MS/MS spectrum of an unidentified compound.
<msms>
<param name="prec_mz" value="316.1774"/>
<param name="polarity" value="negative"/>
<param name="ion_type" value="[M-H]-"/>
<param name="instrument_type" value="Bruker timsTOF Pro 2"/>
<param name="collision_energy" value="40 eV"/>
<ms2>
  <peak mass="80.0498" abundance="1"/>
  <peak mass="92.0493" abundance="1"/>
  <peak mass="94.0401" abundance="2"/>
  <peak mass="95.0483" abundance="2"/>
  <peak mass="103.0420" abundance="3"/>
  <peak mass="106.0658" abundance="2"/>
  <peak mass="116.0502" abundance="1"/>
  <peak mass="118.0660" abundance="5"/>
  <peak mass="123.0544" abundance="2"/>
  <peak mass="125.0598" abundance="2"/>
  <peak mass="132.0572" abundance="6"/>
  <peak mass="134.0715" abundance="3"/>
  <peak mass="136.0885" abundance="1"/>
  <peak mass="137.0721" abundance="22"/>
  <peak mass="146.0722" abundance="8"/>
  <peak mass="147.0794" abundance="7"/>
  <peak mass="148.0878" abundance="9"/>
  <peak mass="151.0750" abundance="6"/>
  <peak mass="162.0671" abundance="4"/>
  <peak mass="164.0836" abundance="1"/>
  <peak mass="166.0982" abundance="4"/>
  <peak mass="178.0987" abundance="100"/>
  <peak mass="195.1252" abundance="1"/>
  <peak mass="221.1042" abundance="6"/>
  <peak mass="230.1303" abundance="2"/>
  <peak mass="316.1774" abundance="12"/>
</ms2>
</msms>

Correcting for [M-H]-, the parent compound comes out at 316.1774 + 1.0073 = 317.1847 Da.
Formula: C16H23N5O2, -1.6 ppm, RDBE 8 (one of 14 candidates at 10 ppm).
Product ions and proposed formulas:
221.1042 C10H13N4O2-, loss of C6H9N
178.0987 C9H12N3O-, loss of C7H10N2O
166.0982 C8H12N3O-, loss of C8H10N2O
162.0671 C8H8N3O-, loss of C8H14N2O
148.0878 C8H10N3-, loss of C8H12N2O2
146.0722 C8H8N3-, loss of C8H14N2O2
137.0721 C7H9N2O-, loss of C9H13N3O
132.0572 C7H6N3-, loss of C9H16N2O2
Annotation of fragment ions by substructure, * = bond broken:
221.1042 *C(=O)N1CCCCC1c1nc(COC)n[nH]1
178.0987 *CCCCC(*)c1nc(COC)n[nH]1
166.0982 *CCCC(*)c1nc(COC)n[nH]1
137.0721 *N(*)C(=O)c1ccc(C)n1C
Verdict: C1CCCN(C(=O)c2ccc(C)n2C)C1c1nc(COC)n[nH]1 (formula C16H23N5O2).
